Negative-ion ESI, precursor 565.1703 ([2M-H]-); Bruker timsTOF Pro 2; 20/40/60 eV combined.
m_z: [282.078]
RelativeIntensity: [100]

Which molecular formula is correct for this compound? C13H17NO4S
